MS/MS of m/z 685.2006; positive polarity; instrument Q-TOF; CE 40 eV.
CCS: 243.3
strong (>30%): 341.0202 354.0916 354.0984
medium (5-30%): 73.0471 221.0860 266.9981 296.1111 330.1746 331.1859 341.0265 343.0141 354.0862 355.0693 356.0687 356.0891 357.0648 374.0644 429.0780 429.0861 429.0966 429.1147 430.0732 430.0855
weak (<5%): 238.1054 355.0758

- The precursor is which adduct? [2M+Na]+
- What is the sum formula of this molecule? C12H20F3NO4S
- Predicted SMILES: O=S(=O)(CC1CCOC1)N1CCC(C(O)C(F)(F)F)CC1
- Common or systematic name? 2,2,2-trifluoro-1-{1-[(oxolan-3-yl)methanesulfonyl]piperidin-4-yl}ethan-1-ol
